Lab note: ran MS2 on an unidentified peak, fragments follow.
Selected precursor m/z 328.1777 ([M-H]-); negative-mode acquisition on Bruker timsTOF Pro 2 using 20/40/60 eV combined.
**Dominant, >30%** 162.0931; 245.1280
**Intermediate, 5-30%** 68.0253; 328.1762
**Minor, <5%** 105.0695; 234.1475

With [M-H]- as the ion type, we get M = 328.1777 + 1.0073 = 329.1850.
Of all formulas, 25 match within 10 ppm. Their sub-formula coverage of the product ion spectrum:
C17H23N5O2 -0.6 ppm, 100%
C12H24ClN9 +2.0 ppm, 100%
C16H27NO6 +3.5 ppm, 100%
Tie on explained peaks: C17H23N5O2 vs C12H24ClN9. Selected C17H23N5O2 at -0.6 ppm, RDBE 9.
Product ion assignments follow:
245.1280 C14H17N2O2-, loss of C3H5N3
162.0931 C10H12NO-, loss of C7H10N4O
68.0253 C2H2N3-, loss of C15H20N2O2
Which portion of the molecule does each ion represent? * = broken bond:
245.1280 *C1(O)CCN(CC(=O)NCc2cccc(C)c2)C1
162.0931 *CC(=O)NCc1cccc(C)c1
68.0253 *n1ccnn1
Solution: 2-{3-hydroxy-3-[(1H-1,2,3-triazol-1-yl)methyl]pyrrolidin-1-yl}-N-[(3-methylphenyl)methyl]acetamide (C17H23N5O2), SMILES Cc1cccc(CNC(=O)CN2CCC(O)(Cn3ccnn3)C2)c1.
